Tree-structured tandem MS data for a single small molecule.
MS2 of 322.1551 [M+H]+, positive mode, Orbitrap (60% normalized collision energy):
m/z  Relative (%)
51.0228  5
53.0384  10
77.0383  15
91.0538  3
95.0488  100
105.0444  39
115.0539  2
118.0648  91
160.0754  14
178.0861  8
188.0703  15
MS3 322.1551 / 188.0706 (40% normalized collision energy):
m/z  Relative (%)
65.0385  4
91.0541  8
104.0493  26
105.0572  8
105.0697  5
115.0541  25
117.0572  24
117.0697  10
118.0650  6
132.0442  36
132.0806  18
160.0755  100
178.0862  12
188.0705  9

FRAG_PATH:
C19H20N3O2+, minus C8H10N2 gives C11H10NO2+
1. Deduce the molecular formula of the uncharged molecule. C19H19N3O2
2. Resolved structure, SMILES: CC(=NNC(=O)c1cccc(N2CCCC2=O)c1)c1ccccc1
